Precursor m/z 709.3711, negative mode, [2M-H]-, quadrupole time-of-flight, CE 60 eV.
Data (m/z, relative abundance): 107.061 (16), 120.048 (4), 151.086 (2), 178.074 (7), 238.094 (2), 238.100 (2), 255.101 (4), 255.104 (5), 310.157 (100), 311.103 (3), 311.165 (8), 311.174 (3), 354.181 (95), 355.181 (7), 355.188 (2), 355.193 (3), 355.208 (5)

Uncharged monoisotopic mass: 355.1896
Candidate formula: C20H25N3O3
What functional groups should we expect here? amide, benzene ring, pyrazole
What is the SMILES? CC1Cc2c(C(=O)NCc3ccccc3OCC3CC3)n[nH]c2C(C)O1
